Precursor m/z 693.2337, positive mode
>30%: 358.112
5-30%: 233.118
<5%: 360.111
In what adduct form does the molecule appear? [2M+Na]+
Chemical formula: C15H18FN5OS
Total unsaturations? 9
Instrument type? Bruker timsTOF Pro 2
CE: stepped 20/40/60 eV
Collision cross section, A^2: 245.5
